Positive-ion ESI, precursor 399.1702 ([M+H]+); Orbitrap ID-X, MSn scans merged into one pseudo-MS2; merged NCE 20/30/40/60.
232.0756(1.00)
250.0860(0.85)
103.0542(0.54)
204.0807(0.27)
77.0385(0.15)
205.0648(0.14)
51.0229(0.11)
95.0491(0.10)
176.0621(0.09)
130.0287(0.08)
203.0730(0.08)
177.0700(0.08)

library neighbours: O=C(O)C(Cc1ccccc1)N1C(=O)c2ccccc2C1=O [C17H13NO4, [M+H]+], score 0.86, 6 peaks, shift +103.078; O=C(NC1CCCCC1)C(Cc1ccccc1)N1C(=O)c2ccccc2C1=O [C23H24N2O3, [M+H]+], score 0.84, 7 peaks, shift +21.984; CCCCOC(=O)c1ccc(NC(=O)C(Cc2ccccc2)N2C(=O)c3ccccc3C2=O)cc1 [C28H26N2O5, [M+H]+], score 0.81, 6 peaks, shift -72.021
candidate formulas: C23H24F2N2S (+0.2 ppm), C25H22N2O3 (-0.3 ppm), C15H23FN8O2S (-4.9 ppm); 62 CHNOPSFCl formulas within 5 ppm
formula: C25H22N2O3
precursor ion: C25H23N2O3+
rdbe: 16
smiles: O=C(NCCc1ccccc1)C(Cc1ccccc1)N1C(=O)c2ccccc2C1=O
